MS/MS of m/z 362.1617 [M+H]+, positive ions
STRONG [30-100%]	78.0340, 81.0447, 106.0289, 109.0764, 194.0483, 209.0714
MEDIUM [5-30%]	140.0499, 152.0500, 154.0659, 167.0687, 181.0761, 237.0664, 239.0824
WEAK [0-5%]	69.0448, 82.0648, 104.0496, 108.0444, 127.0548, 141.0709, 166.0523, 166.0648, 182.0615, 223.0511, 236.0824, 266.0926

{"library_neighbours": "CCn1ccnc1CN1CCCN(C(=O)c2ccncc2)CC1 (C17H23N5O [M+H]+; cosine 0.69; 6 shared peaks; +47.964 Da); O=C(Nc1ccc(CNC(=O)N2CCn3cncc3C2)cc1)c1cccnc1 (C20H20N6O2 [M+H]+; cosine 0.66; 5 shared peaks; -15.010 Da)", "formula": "C20H19N5O2", "smiles": "Cc1noc2nc(-c3ccccc3)cc(C(=O)NCCCn3cccn3)c12", "instrument": "Bruker timsTOF Pro 2", "collision_energy": "60 eV", "ccs": "194.1"}
